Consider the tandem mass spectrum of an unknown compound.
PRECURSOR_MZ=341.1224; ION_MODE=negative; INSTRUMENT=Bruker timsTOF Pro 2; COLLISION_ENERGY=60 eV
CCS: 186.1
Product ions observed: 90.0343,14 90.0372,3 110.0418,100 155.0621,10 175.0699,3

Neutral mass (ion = [M-H]-): 341.1224 + 1.0073 = 342.1297 Da.
Formula: C18H16F2N4O, +1.3 ppm, RDBE 12 (one of 72 candidates at 10 ppm).
Subformula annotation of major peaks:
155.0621 C7H8FN2O-, loss of C11H7FN2
90.0343 C6H4N-, loss of C12H11F2N3O
Which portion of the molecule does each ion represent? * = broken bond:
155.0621 *NC(=O)Nc1ccccc1F
90.0343 *Nc1ccccc1*
Conclusion: 3-{[3-fluoro-4-(2-methyl-1H-imidazol-1-yl)phenyl]methyl}-1-(2-fluorophenyl)urea, C18H16F2N4O, Cc1nccn1-c1ccc(CNC(=O)Nc2ccccc2F)cc1F.
